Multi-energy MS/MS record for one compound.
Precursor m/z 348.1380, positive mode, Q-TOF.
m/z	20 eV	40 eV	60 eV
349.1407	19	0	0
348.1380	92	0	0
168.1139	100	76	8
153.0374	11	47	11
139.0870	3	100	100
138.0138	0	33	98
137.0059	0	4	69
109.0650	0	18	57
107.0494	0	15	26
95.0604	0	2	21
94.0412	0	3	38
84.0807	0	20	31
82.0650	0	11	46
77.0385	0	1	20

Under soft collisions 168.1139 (C8H14N3O+) leads; under hard collisions 139.0870 (C7H11N2O+) leads.
Selected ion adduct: [M+H]+
For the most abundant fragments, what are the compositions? 168.1139 C8H14N3O+; 153.0374 C8H9OS+; 139.0870 C7H11N2O+; 137.0059 C7H5OS+; 109.0650 C7H9O+; 107.0494 C7H7O+; 95.0604 C5H7N2+; 94.0412 C4H4N3+
Elemental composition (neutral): C17H21N3O3S
Inferred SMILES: c1(SCC(=O)N2CCCC(c3nc(C)no3)C2)cccc(OC)c1
